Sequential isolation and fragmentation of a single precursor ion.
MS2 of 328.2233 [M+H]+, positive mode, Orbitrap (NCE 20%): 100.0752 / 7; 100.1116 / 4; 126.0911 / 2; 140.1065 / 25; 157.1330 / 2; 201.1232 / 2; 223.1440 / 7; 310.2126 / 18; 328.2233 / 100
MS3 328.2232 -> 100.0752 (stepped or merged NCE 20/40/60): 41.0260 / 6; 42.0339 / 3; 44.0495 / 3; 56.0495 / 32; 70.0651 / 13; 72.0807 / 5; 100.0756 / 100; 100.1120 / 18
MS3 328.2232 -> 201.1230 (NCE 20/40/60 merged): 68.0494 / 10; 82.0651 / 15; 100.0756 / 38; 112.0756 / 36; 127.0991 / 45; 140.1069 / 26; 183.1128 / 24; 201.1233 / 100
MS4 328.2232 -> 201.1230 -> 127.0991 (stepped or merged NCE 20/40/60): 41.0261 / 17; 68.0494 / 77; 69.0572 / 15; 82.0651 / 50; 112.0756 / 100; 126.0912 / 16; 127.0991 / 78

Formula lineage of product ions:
C16H30N3O4+ -(C11H20N2O3)-> C5H10NO+
C16H30N3O4+ -(C7H13NO)-> C9H17N2O3+ -(C2H4NO2)-> C7H13NO+
Which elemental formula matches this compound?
C16H29N3O4
Annotated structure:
CC1CCN(C(=O)C(=O)NCC(C)(O)CN2CCOCC2)CC1
